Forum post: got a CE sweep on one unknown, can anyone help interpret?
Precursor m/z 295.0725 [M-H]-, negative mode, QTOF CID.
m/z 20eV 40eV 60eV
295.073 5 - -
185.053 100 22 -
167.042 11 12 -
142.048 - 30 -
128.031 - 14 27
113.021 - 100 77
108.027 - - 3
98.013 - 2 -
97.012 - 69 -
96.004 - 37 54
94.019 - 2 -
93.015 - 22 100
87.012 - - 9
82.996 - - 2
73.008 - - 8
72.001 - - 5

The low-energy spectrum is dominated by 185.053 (C8H7F2N2O-), the high-energy spectrum by 93.015 (C6H2F-).
- Give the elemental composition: C14H14F2N2OS
- Which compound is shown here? 2-[(3,5-difluorophenyl)amino]-N-[2-(thiophen-2-yl)ethyl]acetamide
- Best-matching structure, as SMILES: O=C(CNc1cc(F)cc(F)c1)NCCc1cccs1
